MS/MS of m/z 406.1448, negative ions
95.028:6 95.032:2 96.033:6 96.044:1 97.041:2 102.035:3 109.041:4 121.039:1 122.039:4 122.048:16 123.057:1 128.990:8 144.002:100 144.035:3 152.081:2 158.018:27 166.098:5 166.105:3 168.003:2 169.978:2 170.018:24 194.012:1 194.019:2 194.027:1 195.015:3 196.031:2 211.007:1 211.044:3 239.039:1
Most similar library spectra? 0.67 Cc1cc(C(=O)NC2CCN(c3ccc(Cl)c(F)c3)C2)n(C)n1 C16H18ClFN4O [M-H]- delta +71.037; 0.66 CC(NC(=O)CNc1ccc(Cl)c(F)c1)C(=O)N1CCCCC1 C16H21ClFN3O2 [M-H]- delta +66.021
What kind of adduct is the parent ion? [M-H]-
Elemental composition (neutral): C19H23ClFN5O2
Which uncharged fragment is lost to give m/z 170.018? C11H16N4O2
Identify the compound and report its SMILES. Cc1noc(C2CCN(C(=O)NC3CCN(c4ccc(Cl)c(F)c4)C3)CC2)n1
MS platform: Bruker timsTOF Pro 2
Collision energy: 60 eV
Collision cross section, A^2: 205.8
